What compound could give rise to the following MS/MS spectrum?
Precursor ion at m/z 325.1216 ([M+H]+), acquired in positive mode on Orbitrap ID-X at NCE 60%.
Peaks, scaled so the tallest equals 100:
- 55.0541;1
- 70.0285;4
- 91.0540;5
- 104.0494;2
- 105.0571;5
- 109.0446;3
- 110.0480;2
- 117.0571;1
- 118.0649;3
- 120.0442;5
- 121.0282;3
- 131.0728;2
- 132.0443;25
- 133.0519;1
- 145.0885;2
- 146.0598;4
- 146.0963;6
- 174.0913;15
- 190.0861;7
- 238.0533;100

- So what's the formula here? C15H20N2O4S
- Enter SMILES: O=S1(=O)CCCCN1c1ccc(C(=O)N2CCOCC2)cc1
